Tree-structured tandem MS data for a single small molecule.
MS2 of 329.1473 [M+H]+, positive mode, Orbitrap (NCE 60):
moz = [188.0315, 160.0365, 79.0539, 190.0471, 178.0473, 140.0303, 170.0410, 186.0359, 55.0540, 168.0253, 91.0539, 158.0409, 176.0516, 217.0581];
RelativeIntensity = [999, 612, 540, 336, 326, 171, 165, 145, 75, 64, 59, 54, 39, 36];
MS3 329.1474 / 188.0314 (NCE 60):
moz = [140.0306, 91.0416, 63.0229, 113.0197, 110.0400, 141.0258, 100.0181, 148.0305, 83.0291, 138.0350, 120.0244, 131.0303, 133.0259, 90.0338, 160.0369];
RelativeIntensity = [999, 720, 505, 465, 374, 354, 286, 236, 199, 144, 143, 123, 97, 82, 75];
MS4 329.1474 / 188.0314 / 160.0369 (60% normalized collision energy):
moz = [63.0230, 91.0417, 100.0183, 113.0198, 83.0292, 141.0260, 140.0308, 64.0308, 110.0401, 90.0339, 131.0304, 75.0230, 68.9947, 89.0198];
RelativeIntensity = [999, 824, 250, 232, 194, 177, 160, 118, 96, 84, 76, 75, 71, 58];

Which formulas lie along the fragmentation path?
C16H20F3N2O2+, minus C8H15NO gives C8H5F3NO+, minus CO gives C7H5F3N+
FORMULA	C16H19F3N2O2
SMILES	Cc1nc(C(F)(F)F)ccc1C(=O)N1CCC(O)C12CCCC2
